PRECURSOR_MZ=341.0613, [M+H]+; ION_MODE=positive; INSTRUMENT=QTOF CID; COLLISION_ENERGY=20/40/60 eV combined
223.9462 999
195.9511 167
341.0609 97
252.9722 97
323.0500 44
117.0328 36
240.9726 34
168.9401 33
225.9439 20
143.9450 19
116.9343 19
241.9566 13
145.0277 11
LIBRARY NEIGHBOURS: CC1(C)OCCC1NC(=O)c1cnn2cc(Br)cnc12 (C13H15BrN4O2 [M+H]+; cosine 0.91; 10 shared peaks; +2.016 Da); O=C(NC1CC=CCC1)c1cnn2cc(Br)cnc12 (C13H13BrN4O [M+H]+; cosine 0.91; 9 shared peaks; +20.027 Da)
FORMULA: C13H17BrN4O2
SMILES: CC(C)(C)C(O)CNC(=O)c1cnn2cc(Br)cnc12
